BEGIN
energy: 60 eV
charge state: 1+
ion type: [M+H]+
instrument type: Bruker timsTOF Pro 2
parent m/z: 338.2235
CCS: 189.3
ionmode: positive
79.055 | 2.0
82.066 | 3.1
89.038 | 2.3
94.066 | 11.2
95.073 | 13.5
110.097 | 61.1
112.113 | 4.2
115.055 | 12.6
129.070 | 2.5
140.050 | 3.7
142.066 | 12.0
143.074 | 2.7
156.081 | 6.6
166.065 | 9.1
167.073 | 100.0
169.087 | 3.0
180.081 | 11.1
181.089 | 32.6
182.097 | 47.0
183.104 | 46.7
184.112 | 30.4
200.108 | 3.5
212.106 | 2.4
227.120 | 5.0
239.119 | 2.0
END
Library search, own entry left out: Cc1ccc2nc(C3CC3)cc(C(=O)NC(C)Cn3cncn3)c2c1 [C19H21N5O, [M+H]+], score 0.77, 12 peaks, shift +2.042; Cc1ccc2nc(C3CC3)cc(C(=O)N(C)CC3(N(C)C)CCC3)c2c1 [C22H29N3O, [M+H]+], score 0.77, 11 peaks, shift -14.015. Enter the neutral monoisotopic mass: 337.2154. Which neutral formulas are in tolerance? C21H27N3O (+2.4 ppm), C11H28FN9S (-3.0 ppm), C11H25F2N9O (+3.6 ppm), C16H27F4N3 (+6.3 ppm); 17 CHNOPSFCl formulas within 10 ppm. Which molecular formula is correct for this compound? C21H27N3O. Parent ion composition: C21H28N3O+. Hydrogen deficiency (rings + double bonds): 10. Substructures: amide; tertiary amine; benzene ring; pyridine; piperidine. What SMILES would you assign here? C(=O)(NCC1CCCN(C)C1)c1cc(C2CC2)nc2ccc(C)cc12.
